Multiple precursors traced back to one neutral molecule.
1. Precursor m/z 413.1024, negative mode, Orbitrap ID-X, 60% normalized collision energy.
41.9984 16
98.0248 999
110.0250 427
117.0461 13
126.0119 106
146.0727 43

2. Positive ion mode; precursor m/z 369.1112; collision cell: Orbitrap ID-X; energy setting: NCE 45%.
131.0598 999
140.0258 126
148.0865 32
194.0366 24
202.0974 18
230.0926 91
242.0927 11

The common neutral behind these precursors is 368.1042 from 413.1024 as [M+HCOO]-, 368.1039 from 369.1112 as [M+H]+.
Suggest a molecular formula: C19H17ClN4O2. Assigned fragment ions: from the [M+H]+ precursor, 230.0926 C12H12N3O2+; 148.0865 C8H10N3+; 140.0258 C7H7ClN+; 131.0598 C8H7N2+. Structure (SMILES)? O=C(NCc1nc2ccccc2[nH]1)C1CC(=O)N(c2ccc(Cl)cc2)C1. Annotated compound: N-[(1H-1,3-benzodiazol-2-yl)methyl]-1-(4-chlorophenyl)-5-oxopyrrolidine-3-carboxamide.
